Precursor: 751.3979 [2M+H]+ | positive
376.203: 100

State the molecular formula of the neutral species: C23H25N3O2
Sum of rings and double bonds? 13
Instrument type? Bruker timsTOF Pro 2
CE: 40 eV
Collision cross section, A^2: 274.2
